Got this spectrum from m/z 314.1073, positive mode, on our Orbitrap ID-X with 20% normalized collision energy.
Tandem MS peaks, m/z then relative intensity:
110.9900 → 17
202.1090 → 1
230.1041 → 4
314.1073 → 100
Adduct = [M+H]+
Neutral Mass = 313.0997
Precursor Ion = C15H16N5OS+
Fragments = 230.1041 C11H12N5O+; 110.9900 C5H3OS+
Formula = C15H15N5OS
Rdbe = 11
Groups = amide, aniline nitrogen, pyridine, piperazine, thiophene
Smiles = O=C(c1cccs1)N1CCN(c2nnc3ccccn23)CC1
Name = 1-(THIOPHENE-2-CARBONYL)-4-{[1,2,4]TRIAZOLO[4,3-A]PYRIDIN-3-YL}PIPERAZINE
